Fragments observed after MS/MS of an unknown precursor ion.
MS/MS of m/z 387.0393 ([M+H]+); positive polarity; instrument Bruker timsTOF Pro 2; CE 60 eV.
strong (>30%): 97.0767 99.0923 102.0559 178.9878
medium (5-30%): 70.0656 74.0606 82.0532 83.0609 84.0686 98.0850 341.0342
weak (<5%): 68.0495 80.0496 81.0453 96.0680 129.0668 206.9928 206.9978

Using [M+H]+, the arithmetic 387.0393 - 1.0073 gives 386.0320 Da for M.
formula_candidates=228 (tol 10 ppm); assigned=C13H14ClF3N2O4S; error=+1.4 ppm; rdbe=6
Working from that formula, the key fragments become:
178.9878 C7H3ClF3+, loss of C6H12N2O4S
102.0559 C4H8NO2+, loss of C9H7ClF3NO2S
99.0923 C5H11N2+, loss of C8H4ClF3O4S
97.0767 C5H9N2+, loss of C8H6ClF3O4S
83.0609 C4H7N2+, loss of C9H8ClF3O4S
The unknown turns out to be 2-{4-[4-chloro-3-(trifluoromethyl)benzenesulfonyl]piperazin-1-yl}acetic acid; its formula is C13H14ClF3N2O4S and its SMILES is c1(C(F)(F)F)cc(S(=O)(=O)N2CCN(CC(=O)O)CC2)ccc1Cl.
